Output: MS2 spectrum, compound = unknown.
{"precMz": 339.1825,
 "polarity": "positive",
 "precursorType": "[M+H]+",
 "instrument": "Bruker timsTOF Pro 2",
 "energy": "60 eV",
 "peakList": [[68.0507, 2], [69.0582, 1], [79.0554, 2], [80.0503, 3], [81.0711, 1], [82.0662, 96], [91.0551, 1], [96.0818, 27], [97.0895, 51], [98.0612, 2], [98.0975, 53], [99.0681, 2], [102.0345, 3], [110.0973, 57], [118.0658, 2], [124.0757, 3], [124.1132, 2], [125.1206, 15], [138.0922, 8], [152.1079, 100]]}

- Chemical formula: C19H22N4O2
- Enter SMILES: CC(Oc1cccc(C#N)c1)C(=O)N1CCCCC1Cn1cccn1
- Give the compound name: 3-[(1-oxo-1-{2-[(1H-pyrazol-1-yl)methyl]piperidin-1-yl}propan-2-yl)oxy]benzonitrile
